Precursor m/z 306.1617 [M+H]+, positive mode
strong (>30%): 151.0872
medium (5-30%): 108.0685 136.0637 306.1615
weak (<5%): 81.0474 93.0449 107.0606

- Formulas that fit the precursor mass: C9H20FN9S (-0.7 ppm), C11H23F4N3S (-1.5 ppm), C16H20FN3O2 (+1.5 ppm), C11H21ClFN7 (+4.3 ppm), C16H23N3OS (-5.8 ppm); 20 CHNOPSFCl formulas within 10 ppm
- Molecular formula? C16H20FN3O2
- Give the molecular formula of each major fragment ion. 108.0685 C6H8N2+
- Putative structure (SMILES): N(C)(C(=O)c1cc(C(C)C)n(C)n1)c1ccc(F)cc1OC
- Instrument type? Bruker timsTOF Pro 2
- Energy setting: 20/40/60 eV combined
- CCS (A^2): 166.1
